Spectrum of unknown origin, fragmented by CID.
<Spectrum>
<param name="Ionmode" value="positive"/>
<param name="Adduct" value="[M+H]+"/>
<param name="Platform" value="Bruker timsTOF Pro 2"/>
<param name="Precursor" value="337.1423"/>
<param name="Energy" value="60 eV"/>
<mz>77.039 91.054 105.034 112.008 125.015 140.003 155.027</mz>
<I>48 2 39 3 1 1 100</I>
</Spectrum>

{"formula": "C16H21ClN4O2", "smiles": "n1c(C)noc1C1CN(Cc2ccc(OC)c(Cl)c2)CCN1C"}
